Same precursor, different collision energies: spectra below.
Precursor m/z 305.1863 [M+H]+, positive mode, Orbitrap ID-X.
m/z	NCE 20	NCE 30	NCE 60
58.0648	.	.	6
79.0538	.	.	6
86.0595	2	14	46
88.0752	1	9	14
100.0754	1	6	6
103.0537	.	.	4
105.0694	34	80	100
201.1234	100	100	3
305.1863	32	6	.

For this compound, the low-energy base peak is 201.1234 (C9H17N2O3+) and the high-energy base peak is 105.0694 (C8H9+).
Annotated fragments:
201.1234 C9H17N2O3+; 105.0694 C8H9+; 88.0752 C4H10NO+; 86.0595 C4H8NO+
What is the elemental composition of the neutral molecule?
C17H24N2O3
2D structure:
CC(c1ccccc1)N1CCOC(C(=O)N2CCOCC2)C1
